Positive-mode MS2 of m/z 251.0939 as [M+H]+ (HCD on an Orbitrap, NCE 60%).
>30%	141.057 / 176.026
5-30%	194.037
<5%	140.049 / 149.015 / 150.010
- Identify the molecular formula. C13H15ClN2O
- Candidate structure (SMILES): CC(O)CNCc1ccc(Cl)c2cccnc12
